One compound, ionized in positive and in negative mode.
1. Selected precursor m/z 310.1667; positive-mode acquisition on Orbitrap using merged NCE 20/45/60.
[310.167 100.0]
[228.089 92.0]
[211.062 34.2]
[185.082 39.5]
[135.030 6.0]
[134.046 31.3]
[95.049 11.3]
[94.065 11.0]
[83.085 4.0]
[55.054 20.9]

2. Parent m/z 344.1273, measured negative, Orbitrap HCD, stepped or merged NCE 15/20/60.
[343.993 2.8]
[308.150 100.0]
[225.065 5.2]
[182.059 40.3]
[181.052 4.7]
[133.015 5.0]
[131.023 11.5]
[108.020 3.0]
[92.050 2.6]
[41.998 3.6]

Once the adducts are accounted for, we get 309.1594 from 310.1667 as [M+H]+; 309.1579 from 344.1273 as [M+Cl]-.
formula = C17H19N5O
fragments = from the [M+Cl]- precursor, 308.150 C17H18N5O-; 225.065 C11H7N5O-; 182.059 C10H6N4-; 133.015 C5HN4O-; 131.023 C5HN5-
smiles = c1ccc(Oc2nc(NC3CCCCC3)c3[nH]cnc3n2)cc1
